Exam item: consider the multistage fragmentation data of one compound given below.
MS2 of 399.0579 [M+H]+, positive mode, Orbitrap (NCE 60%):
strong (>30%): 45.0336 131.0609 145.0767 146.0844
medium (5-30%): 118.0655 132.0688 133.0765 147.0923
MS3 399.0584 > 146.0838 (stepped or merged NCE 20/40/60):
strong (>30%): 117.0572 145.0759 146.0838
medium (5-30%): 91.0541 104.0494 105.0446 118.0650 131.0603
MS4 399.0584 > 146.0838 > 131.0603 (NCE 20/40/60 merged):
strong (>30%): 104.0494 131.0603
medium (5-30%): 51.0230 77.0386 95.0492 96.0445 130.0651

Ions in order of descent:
C17H17ClFN2O4S+ -(C8H7ClFO4S)-> C9H10N2+ -(CH3)-> C8H7N2+
1. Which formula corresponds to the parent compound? C17H16ClFN2O4S
2. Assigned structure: c1cc(F)cc(S(=O)(=O)Nc2cccc3c2CCN3C(=O)COC)c1Cl
